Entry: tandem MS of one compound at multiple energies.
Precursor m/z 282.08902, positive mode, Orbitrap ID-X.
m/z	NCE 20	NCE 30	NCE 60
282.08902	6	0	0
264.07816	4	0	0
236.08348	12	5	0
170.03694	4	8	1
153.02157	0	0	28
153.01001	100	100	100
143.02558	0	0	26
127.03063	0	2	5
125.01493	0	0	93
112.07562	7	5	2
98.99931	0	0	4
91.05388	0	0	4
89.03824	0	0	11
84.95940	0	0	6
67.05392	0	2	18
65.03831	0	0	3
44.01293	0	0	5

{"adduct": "[M+H]+", "formula": "C14H16ClNO3", "smiles": "OC(=O)C1CCC(NC(=O)c2ccc(C)c(Cl)c2)C1"}
